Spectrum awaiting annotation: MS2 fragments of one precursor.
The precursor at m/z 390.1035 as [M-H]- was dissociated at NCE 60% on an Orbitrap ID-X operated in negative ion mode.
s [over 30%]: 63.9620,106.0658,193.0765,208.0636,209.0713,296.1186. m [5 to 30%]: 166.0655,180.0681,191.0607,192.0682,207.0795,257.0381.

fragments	106.0658 C7H8N-; 63.9620 O2S-
formula	C20H17N5O2S
smiles	Cc1ccccc1NS(=O)(=O)c1ccc(-c2ccc(-n3cnnn3)cc2)cc1
name	N-(2-methylphenyl)-4'-(1H-tetrazol-1-yl)biphenyl-4-sulfonamide
